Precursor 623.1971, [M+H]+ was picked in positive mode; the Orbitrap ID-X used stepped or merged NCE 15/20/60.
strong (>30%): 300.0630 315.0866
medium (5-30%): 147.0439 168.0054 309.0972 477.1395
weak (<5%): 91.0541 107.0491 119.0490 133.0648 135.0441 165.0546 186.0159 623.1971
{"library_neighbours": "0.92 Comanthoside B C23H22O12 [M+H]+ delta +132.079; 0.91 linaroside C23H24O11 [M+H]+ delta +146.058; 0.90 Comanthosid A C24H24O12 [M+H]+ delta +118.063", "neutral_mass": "622.1898", "candidate_formulas": "C29H34O15 (+0.1 ppm), C24H36F5N2O7PS (-0.4 ppm), C29H33F2N2O9P (+1.0 ppm), C24H41Cl2F5O6S (-3.7 ppm), C40H25F3N2O2 (+4.8 ppm); 482 CHNOPSFCl formulas within 5 ppm", "formula": "C29H34O15", "fragments": "477.1395 C23H25O11+; 315.0866 C17H15O6+; 309.0972 C15H17O7+; 300.0630 C16H12O6+; 168.0054 C7H4O5+; 147.0439 C9H7O2+", "class": "Flavonoids / Flavonoid glycosides", "smiles": "COc1ccc(-c2cc(=O)c3c(O)c(OC)c(OC4OC(CO)C(O)C(O)C4OC4OC(C)C(O)C(O)C4O)cc3o2)cc1"}
